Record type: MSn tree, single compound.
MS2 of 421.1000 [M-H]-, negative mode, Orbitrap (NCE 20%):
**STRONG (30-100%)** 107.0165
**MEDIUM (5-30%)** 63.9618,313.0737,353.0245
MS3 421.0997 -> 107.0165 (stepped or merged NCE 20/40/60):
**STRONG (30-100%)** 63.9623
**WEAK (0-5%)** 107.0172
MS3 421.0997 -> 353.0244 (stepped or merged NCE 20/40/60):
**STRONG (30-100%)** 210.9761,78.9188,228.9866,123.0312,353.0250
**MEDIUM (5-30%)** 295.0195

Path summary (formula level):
C20H22ClN2O4S- -(C17H15ClN2O2)-> C3H7O2S-
- Molecular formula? C20H23ClN2O4S
- Structure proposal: CCCS(=O)(=O)N1CCCc2cc(NC(=O)c3cc(Cl)ccc3OC)ccc21
